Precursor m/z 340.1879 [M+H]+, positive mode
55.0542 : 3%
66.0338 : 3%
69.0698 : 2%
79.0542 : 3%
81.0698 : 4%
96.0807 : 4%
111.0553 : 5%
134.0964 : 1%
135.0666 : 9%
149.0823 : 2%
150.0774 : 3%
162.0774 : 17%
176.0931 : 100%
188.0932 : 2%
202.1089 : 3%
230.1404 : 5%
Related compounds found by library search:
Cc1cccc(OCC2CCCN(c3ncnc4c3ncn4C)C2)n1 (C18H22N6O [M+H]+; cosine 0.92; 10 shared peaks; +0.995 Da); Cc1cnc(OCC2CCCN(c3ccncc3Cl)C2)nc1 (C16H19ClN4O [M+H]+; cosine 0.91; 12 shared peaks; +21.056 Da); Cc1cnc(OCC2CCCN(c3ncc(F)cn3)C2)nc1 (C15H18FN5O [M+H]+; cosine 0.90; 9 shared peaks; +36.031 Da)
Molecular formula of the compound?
C17H21N7O
What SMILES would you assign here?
n12nc(N3CCCC(COc4ncc(C)cn4)C3)ccc1nnc2C
Instrument:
Orbitrap ID-X
Collision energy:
60% (normalized)
